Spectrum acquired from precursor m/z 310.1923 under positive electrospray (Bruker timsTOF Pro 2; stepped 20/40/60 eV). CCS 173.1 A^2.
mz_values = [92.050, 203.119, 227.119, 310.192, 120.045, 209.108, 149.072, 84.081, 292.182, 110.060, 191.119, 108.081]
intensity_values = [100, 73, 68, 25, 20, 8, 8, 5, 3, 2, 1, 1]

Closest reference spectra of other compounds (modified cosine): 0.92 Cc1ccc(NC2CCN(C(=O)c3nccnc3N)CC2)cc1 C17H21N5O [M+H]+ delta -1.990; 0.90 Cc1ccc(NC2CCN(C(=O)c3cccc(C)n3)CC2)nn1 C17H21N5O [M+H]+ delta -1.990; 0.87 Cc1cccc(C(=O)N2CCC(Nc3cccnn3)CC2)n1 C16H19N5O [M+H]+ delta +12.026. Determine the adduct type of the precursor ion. [M+H]+. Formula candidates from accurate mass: C17H28NO2P (-2.4 ppm), C19H23N3O (+2.9 ppm), C11H27N5O3S (+5.1 ppm); 14 CHNOPSFCl formulas within 10 ppm. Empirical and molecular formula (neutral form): C19H23N3O. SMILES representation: Cc1cccc(NC2CCN(C(=O)c3cccc(C)n3)CC2)c1.
